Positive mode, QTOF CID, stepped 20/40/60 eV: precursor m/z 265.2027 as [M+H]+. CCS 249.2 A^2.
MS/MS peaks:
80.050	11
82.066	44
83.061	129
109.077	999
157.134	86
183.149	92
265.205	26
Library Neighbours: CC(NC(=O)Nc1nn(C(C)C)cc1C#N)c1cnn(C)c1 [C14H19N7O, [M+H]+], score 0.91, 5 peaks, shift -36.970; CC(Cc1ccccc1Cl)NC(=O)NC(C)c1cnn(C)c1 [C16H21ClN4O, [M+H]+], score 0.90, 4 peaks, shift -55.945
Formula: C14H24N4O
Fragments: 183.149 C10H19N2O+, 157.134 C8H17N2O+, 109.077 C6H9N2+, 83.061 C4H7N2+, 82.066 C5H8N+
Smiles: CC1CCC(NC(=O)NC(C)c2cnn(C)c2)CC1
